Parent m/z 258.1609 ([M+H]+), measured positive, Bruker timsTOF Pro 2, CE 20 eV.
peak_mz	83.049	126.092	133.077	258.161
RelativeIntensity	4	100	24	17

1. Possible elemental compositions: C15H19N3O (+3.2 ppm), C13H24NO2P (-3.3 ppm), C14H24ClNO (-4.0 ppm), C9H21F2N3O3 (-5.7 ppm), C12H23N3OS (-10.0 ppm); 9 CHNOPSFCl formulas within 10 ppm
2. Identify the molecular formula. C15H19N3O
3. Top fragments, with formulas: 133.077 C8H9N2+, 126.092 C7H12NO+, 83.049 C5H7O+
4. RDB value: 8
5. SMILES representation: Cc1nc2ccccc2n1CCNC(=O)C1CC1C
